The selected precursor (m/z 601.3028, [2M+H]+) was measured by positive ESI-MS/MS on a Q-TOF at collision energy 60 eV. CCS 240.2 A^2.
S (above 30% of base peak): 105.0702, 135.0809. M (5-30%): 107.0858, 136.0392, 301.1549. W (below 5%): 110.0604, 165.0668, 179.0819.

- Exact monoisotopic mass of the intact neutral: 300.1474
- State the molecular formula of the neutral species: C17H20N2O3
- Ring/double-bond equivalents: 9
- functional_groups: amide; methoxy; benzene ring; pyridine
- In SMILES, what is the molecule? COc1ccc(C)cc1CN(C)C(=O)c1ccn(C)c(=O)c1
